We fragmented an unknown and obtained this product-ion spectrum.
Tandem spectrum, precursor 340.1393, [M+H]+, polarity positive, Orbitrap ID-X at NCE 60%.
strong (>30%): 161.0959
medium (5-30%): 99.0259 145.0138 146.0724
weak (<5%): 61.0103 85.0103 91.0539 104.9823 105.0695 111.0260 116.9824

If [M+H]+ is correct, the neutral compound is 340.1393 - 1.0073 = 339.1320 Da.
Only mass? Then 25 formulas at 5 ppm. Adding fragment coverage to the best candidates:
C12H26ClN5S2 +0.6 ppm, 92%
C13H21F3N3O2P -1.0 ppm, 90%
C17H25NO2S2 -1.9 ppm, 100%
C10H22FN7OS2 +2.6 ppm, 100%
Tied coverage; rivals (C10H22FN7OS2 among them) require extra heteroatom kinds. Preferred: C17H25NO2S2, -1.9 ppm, RDBE 6.
Product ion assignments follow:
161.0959 C11H13O+, loss of C6H13NOS2
146.0724 C10H10O+, loss of C7H16NOS2
145.0138 C6H9S2+, loss of C11H17NO2
116.9824 C4H5S2+, loss of C13H21NO2
99.0259 C5H7S+, loss of C12H19NO2S
85.0103 C4H5S+, loss of C13H21NO2S
Q: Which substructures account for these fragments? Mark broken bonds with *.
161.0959 *C(=O)c1ccc(C(C)(C)C)cc1
145.0138 *CC1(*)CSCCSC1
116.9824 *CSCCSC*
These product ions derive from CC(C)(C)c1ccc(C(=O)NCC2(O)CSCCSC2)cc1, molecular formula C17H25NO2S2.
